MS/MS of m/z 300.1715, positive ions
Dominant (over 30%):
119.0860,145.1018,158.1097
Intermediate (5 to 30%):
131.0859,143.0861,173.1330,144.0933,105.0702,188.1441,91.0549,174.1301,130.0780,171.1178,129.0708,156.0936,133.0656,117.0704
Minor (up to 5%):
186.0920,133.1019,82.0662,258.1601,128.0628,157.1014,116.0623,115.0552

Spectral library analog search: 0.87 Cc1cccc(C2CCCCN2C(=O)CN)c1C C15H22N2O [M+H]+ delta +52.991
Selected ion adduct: [M+H]+
Mass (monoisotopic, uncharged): 299.1634
Formulas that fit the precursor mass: C11H27Cl2N5 (-0.4 ppm), C14H22FN3O3 (-1.0 ppm), C17H21N3O2 (+2.8 ppm), C9H25N5O4S (+5.0 ppm), C12H21F4N3O (+7.2 ppm); 21 CHNOPSFCl formulas within 10 ppm
Elemental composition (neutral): C17H21N3O2
Which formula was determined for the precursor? C17H22N3O2+
Assign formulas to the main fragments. 158.1097 C12H14+; 145.1018 C11H13+; 119.0860 C9H11+
Which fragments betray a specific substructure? 91.0549 = benzyl/tropylium
Report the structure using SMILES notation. N1(C(=O)c2noc(C)n2)CCC(c2cc(C)cc(C)c2)CC1
Compound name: 4-(3,5-dimethylphenyl)-1-(5-methyl-1,2,4-oxadiazole-3-carbonyl)piperidine
Instrument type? Bruker timsTOF Pro 2
Energy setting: 40 eV
Collision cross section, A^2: 176.9
